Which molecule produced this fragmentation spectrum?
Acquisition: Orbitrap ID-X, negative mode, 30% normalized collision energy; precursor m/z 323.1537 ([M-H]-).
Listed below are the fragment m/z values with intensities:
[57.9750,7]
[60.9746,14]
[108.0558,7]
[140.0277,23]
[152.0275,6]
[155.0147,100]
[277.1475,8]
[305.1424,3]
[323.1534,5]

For [M-H]- the neutral molecule weighs 323.1537 + 1.0073 = 324.1610.
Mass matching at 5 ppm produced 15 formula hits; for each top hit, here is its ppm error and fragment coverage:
C12H22F2N4O4 +0.2 ppm, 88%
C14H26ClFN2O3 -1.9 ppm, 84%
C15H24N4O2S -3.1 ppm, 100%
C15H21FN4O3 +3.7 ppm, 81%
C12H26Cl2N6 +4.2 ppm, 60%
Unlike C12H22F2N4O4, C15H24N4O2S can explain m/z 60.9746, namely as CHOS-.
Formula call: C15H24N4O2S | -3.1 ppm | RDBE 6
Fragment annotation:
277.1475 C14H21N4S-, loss of CH2O2
152.0275 C6H6N3S-, loss of C9H17NO2
140.0277 C5H6N3S-, loss of C10H17NO2
108.0558 C5H6N3-, loss of C10H17NO2S
60.9746 CHOS-, loss of C14H22N4O
57.9750 CNS-, loss of C14H23N3O2
Everything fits CC1CCCC(NC(=O)C[S+]([O-])c2n[nH]c(C3CC3)n2)C1C, a C15H24N4O2S molecule.
This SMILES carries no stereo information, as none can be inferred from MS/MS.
